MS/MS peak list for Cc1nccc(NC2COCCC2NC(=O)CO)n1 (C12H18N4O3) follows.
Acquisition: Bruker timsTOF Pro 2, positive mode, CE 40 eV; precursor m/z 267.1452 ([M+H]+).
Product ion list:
# dominant (30-100%)
110.0720 [C5H8N3+],192.1141 [C10H14N3O+]
# intermediate (5-30%)
82.0658 [C5H8N+],83.0498 [C5H7O+],100.0766 [C5H10NO+],109.0771 [C6H9N2+],122.0720 [C6H8N3+],136.0880 [C7H10N3+],162.1034 [C9H12N3+],164.0831 [C8H10N3O+],168.1143 [C8H14N3O+],174.1039 [C10H12N3+],209.1407 [C10H17N4O+],219.1247 [C11H15N4O+],249.1354 [C12H17N4O2+],267.1464 [C12H19N4O3+]
